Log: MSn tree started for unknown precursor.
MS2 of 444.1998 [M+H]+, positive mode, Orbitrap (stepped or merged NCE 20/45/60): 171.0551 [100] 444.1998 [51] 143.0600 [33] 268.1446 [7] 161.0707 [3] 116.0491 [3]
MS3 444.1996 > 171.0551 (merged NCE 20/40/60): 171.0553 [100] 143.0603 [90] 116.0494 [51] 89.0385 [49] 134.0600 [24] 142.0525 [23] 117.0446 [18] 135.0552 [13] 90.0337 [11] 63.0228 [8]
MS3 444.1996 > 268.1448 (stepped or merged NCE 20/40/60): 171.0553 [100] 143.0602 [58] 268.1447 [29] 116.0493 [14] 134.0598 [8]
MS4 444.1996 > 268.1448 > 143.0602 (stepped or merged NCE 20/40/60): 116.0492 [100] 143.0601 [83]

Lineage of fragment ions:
C23H25F3N5O+ -(C13H18F3N3)-> C10H7N2O+
C23H25F3N5O+ -(C7H7F3N2)-> C16H18N3O+ -(C7H11NO)-> C9H7N2+
Suggest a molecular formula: C23H24F3N5O. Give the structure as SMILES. CN(CC1CCN(C(=O)c2cccc(-n3cccn3)c2)CC1)c1cc(C(F)(F)F)ccn1.
